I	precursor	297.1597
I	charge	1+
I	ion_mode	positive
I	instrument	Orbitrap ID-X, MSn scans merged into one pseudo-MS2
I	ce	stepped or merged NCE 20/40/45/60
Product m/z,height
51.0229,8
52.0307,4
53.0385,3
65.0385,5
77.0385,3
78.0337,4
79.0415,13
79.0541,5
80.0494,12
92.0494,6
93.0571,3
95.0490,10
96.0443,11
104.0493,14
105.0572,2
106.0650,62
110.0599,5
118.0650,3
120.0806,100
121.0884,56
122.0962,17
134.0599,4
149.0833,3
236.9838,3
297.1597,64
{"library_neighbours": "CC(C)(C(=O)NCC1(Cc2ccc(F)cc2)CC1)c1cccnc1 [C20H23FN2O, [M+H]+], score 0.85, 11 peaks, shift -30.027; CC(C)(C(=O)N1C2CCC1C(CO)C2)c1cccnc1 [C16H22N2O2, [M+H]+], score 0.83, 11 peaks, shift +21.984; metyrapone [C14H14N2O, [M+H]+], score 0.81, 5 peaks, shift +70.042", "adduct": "[M+H]+", "formula": "C18H20N2O2", "precursor_ion": "C18H21N2O2+", "fragments": "122.0962 C8H12N+; 121.0884 C8H11N+; 120.0806 C8H10N+; 106.0650 C7H8N+; 104.0493 C7H6N+", "smiles": "COc1ccc2c(c1)CCN2C(=O)C(C)(C)c1cccnc1", "name": "1-(5-methoxy-2,3-dihydro-1H-indol-1-yl)-2-methyl-2-(pyridin-3-yl)propan-1-one"}
